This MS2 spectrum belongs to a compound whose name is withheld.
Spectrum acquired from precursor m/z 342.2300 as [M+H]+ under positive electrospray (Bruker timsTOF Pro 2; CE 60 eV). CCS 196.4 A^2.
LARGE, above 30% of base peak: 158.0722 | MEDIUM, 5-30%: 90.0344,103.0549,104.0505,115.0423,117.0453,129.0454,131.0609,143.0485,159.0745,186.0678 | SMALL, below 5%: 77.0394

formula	C19H27N5O
smiles	CC(C)CCN1CCN(C(=O)c2ccc(-c3ncn(C)n3)cc2)CC1
